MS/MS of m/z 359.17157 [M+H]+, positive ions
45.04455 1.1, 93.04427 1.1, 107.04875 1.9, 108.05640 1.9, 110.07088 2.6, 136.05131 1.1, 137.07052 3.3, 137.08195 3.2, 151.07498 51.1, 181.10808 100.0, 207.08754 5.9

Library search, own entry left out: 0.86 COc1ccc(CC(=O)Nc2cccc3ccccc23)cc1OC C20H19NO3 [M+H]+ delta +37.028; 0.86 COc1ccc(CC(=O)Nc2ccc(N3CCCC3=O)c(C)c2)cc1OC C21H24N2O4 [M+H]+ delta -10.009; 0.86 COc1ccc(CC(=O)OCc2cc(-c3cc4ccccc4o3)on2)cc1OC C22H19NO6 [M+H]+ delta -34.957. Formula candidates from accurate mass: C18H22N4O4 (+0.5 ppm), C16H30ClF2O2P (+0.8 ppm), C10H26N6O6S (+2.3 ppm), C13H31ClN4OS2 (+4.2 ppm); 34 CHNOPSFCl formulas within 5 ppm. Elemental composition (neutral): C18H22N4O4. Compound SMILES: COc1ccc(CC(=O)Nc2cc(N3CCOCC3)ncn2)cc1OC. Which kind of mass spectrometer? Orbitrap ID-X. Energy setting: 60% (normalized).
